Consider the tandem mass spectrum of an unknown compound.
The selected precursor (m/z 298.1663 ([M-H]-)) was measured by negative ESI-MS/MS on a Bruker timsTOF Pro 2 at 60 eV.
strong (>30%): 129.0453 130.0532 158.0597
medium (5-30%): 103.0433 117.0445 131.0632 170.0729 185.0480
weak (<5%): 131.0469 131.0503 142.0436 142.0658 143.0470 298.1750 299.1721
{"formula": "C16H21N5O", "smiles": "C1CNCCC1CCC(=O)Nc1ccc(-c2ncn[nH]2)cc1"}
